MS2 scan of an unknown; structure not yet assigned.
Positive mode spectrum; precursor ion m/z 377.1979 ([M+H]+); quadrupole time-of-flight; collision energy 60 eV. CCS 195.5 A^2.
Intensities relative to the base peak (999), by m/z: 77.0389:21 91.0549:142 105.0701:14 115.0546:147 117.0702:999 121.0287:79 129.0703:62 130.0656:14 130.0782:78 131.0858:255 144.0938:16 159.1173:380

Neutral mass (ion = [M+H]+): 377.1979 - 1.0073 = 376.1906 Da.
Of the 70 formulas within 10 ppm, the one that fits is C22H24N4O2 (+1.9 ppm, RDBE 13).
Diagnostic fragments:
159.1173 C12H15+, loss of C10H10N4O2
131.0858 C10H11+, loss of C12H14N4O2
130.0782 C10H10+, loss of C12H15N4O2
129.0703 C10H9+, loss of C12H16N4O2
117.0702 C9H9+, loss of C13H16N4O2
115.0546 C9H7+, loss of C13H18N4O2
91.0549 C7H7+, loss of C15H18N4O2; benzyl/tropylium
Interpreted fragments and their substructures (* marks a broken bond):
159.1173 *C(C)c1ccc2c(c1)CCCC2
131.0858 *c1ccc2c(c1)CCCC2
130.0782 *c1ccc2c(c1)CCCC2
129.0703 *c1ccc2c(c1)CCCC2
Hence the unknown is CC(NC(=O)CCn1nnc2ccccc2c1=O)c1ccc2c(c1)CCCC2, corresponding to C22H24N4O2.
